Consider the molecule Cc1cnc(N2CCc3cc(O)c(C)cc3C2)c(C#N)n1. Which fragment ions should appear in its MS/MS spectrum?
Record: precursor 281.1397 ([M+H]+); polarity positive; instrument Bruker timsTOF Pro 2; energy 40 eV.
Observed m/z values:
S (above 30% of base peak): m/z 265.1087 [C15H13N4O+] 254.1291 [C15H16N3O+] 162.0916 [C10H12NO+] 147.0700 120.0556 [C6H6N3+] 119.0858 [C9H11+]
M (5-30%): m/z 135.0668 [C6H7N4+] 93.0451 [C5H5N2+]
CCS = 173.2
